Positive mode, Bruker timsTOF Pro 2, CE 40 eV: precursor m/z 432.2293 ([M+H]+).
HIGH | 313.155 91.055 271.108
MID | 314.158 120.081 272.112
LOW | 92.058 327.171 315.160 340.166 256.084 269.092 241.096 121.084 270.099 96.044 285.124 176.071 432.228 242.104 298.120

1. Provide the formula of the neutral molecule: C26H29N3O3
2. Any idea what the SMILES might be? CCCOc1ccc(C=Cc2nc3c(c(=O)[nH]2)CN(Cc2ccccc2)CC3)cc1OC
3. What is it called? 6-benzyl-2-[2-(3-methoxy-4-propoxyphenyl)ethenyl]-3H,4H,5H,6H,7H,8H-pyrido[4,3-d]pyrimidin-4-one
